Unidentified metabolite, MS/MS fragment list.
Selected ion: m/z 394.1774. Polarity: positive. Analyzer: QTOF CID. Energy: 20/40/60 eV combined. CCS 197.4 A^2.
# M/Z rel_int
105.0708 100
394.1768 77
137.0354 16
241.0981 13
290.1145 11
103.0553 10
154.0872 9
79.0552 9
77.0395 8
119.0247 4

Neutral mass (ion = [M+H]+): 394.1774 - 1.0073 = 393.1701 Da.
A 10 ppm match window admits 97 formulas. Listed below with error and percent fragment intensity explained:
C19H24FN3O5 +0.3 ppm, 100%
C15H23N9O2S +1.5 ppm, 100%
C22H23N3O4 +3.2 ppm, 100%
Fragment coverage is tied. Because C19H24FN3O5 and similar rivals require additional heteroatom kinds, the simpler C22H23N3O4 is chosen (+3.2 ppm; RDBE 13).
Key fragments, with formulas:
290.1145 C14H16N3O4+, loss of C8H8
241.0981 C14H13N2O2+, loss of C8H11NO2
154.0872 C8H12NO2+, loss of C14H12N2O2
137.0354 C6H5N2O2+, loss of C16H19NO2
119.0247 C6H3N2O+, loss of C16H21NO3
105.0708 C8H9+, loss of C14H15N3O4
103.0553 C8H7+, loss of C14H17N3O4
79.0552 C6H7+, loss of C16H17N3O4
77.0395 C6H5+, loss of C16H19N3O4; phenyl
Substructure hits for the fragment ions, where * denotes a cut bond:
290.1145 *Oc1ccc(NC(=O)N2CCOC(c3ccco3)C2)cn1
241.0981 *C(=O)Nc1ccc(OCCc2ccccc2)nc1
154.0872 *N1CCOC(c2ccco2)C1
137.0354 *Oc1ccc(NC(*)=O)cn1
Assigned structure o1cccc1C1CN(C(=O)Nc2ccc(OCCc3ccccc3)nc2)CCO1; molecular formula C22H23N3O4.
